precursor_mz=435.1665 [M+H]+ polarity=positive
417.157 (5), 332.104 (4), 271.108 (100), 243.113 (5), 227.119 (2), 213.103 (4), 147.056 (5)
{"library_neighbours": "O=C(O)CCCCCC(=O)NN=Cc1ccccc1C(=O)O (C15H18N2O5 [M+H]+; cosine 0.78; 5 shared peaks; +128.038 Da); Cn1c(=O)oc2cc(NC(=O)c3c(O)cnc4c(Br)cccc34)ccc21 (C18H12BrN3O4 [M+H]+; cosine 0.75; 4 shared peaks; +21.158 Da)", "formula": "C23H22N4O5", "fragments": "271.108 C15H15N2O3+; 243.113 C14H15N2O2+; 147.056 C8H7N2O+", "class": "Diazanaphthalenes / Benzodiazines", "name": "Tryptoquivaline Q", "smiles": "CC1(C)NC2N(C1=O)c1ccccc1C2(O)CC(C(=O)O)n1cnc2ccccc2c1=O", "instrument": "Orbitrap ID-X", "collision_energy": "NCE 20%"}
